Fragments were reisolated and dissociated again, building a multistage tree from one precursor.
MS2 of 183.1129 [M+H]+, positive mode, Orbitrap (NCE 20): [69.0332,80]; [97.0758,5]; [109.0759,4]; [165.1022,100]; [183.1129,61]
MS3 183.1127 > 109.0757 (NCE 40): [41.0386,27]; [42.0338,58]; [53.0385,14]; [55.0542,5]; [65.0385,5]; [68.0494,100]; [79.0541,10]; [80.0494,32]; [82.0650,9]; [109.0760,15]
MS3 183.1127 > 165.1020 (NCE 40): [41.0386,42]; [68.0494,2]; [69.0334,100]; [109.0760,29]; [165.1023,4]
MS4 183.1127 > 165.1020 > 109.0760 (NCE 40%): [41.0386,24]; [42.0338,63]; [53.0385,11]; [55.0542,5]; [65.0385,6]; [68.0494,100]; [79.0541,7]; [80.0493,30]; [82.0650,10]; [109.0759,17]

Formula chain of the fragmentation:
C9H15N2O2+ -(C3H6O2)-> C6H9N2+
C9H15N2O2+ -(H2O)-> C9H13N2O+ -(C3H4O)-> C6H9N2+
formula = C9H14N2O2
smiles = Cc1cc(C)n(CC(C)C(=O)O)n1
